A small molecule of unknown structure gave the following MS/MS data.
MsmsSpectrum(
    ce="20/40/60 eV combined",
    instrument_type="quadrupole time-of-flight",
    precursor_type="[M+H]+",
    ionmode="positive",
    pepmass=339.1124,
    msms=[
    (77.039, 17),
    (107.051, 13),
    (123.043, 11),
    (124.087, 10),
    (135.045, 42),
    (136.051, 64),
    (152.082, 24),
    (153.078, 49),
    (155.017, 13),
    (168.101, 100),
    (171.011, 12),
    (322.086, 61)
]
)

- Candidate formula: C14H18N4O4S
- Which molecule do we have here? 4-(4-methoxybenzenesulfonamido)-3-(propan-2-yl)-1H-pyrazole-5-carboxamide
- In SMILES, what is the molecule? COc1ccc(S(=O)(=O)Nc2c(C(C)C)n[nH]c2C(N)=O)cc1
